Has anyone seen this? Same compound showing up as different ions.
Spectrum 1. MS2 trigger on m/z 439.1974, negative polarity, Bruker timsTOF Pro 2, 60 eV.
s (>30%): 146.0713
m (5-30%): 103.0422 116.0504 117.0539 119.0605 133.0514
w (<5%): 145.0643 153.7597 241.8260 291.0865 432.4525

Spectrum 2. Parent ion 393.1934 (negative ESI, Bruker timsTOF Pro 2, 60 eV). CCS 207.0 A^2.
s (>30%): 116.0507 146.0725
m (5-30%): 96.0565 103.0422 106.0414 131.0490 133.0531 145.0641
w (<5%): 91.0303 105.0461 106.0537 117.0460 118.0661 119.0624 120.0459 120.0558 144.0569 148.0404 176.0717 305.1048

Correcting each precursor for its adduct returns 394.1992 from 439.1974 as [M+HCOO]-, 394.2007 from 393.1934 as [M-H]-.
Deduce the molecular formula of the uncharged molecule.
C22H26N4O3
Identify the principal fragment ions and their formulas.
from the [M+HCOO]- precursor, 291.0865 C16H11N4O2-; 146.0713 C8H8N3-; 145.0643 C10H9O-
Resolved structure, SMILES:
Cc1cc2ncc(C(=O)NC(c3ccc4c(c3)OCCCO4)C(C)C)c(C)n2n1
